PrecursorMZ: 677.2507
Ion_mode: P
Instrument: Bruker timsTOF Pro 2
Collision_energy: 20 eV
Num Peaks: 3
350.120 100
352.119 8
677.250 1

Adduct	[2M+Na]+
Formula	C16H22FNO3S
